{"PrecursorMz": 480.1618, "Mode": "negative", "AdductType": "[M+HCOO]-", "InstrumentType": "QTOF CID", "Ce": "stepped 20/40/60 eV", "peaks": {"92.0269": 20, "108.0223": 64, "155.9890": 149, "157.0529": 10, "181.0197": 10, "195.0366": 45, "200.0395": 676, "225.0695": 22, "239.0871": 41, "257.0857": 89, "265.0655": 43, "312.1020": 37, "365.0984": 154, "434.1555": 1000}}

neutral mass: 435.1628
precursor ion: C22H27FN3O6S-
fragments: 434.1555 C21H25FN3O4S-, 365.0984 C17H18FN2O4S-, 265.0655 C12H13N2O3S-
neutral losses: CH2O2 (formic acid from the adduct) to 434.1555
formula: C21H26FN3O4S
rdbe: 10
groups: amide, aniline nitrogen, sulfonamide, benzene ring, morpholine, aryl fluoride
smiles: CN(C)S(=O)(=O)c1ccc(N2CCOCC2)c(C(=O)NCCc2ccc(F)cc2)c1
